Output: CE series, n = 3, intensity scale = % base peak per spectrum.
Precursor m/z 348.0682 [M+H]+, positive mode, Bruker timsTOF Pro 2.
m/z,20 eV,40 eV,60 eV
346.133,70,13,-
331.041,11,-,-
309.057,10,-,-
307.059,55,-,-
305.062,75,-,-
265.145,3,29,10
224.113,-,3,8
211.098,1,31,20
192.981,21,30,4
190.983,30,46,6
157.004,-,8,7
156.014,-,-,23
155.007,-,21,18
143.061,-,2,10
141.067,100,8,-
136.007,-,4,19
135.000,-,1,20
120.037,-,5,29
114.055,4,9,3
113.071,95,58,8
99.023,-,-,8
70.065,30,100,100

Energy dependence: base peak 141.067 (C6H9N2O2+) at low CE -> 70.065 (C4H8N+) at high CE.
Formula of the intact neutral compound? C14H16Cl2FN3O2
Structural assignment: CC(NC(=O)C1CCCN1C(N)=O)c1cc(Cl)cc(Cl)c1F
